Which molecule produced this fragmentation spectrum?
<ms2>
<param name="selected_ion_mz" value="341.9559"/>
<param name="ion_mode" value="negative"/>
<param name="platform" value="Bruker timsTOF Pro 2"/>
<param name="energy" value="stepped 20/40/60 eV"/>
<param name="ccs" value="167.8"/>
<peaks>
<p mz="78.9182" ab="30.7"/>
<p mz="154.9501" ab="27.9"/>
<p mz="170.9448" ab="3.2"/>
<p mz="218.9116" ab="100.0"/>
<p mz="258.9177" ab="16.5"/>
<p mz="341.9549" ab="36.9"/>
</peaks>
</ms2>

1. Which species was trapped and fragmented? [M-H]-
2. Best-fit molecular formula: C11H10BrN3O3S
3. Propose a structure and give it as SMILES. O=S(=O)(Nc1noc(C2CC2)n1)c1ccc(Br)cc1
4. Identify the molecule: 4-bromo-N-(5-cyclopropyl-1,2,4-oxadiazol-3-yl)benzene-1-sulfonamide
